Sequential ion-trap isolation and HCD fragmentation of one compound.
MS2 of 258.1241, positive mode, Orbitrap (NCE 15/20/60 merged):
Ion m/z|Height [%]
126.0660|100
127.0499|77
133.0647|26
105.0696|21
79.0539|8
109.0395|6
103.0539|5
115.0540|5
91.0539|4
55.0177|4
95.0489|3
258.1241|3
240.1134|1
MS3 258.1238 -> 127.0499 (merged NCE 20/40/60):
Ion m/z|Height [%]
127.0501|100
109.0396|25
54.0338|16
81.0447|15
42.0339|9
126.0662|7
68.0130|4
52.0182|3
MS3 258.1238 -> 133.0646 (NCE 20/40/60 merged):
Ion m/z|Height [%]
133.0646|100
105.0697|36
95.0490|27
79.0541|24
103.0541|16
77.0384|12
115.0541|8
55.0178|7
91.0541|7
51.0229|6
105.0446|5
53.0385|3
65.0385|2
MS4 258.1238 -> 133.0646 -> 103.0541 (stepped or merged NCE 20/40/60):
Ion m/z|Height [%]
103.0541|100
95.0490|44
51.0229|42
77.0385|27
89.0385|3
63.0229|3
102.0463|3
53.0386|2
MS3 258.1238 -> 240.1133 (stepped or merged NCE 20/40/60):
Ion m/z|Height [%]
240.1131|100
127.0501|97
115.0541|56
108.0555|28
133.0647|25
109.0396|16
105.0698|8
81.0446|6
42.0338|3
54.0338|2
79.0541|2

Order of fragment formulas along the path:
C14H16N3O2+ -(C5H7N3O)-> C9H9O+ -(CH2O)-> C8H7+
C14H16N3O2+ -(H2O)-> C14H14N3O+
Adduct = [M+H]+
Formula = C14H15N3O2
Smiles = Cn1cnc(C(=O)NC2c3ccccc3CC2O)c1
